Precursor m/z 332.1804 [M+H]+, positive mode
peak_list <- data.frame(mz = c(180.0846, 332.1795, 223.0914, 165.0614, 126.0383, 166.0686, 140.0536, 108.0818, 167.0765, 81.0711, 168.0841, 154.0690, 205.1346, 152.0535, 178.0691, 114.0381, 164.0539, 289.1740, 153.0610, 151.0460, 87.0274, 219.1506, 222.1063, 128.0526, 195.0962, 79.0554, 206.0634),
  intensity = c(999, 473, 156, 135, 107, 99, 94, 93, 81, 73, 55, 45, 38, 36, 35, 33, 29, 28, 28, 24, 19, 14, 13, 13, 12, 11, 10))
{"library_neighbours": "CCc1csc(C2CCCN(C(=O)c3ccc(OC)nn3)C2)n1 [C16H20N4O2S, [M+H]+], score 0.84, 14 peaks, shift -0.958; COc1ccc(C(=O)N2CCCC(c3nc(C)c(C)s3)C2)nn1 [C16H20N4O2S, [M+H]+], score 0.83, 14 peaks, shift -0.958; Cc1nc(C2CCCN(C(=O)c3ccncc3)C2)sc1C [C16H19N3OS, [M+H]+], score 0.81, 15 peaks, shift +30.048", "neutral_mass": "331.1718", "formula": "C18H25N3OS", "smiles": "Cc1nc(C2CCCN(C(=O)C3(C#N)CCCCC3)C2)sc1C", "name": "1-[3-(4,5-dimethyl-1,3-thiazol-2-yl)piperidine-1-carbonyl]cyclohexane-1-carbonitrile", "instrument": "Bruker timsTOF Pro 2", "collision_energy": "40 eV"}
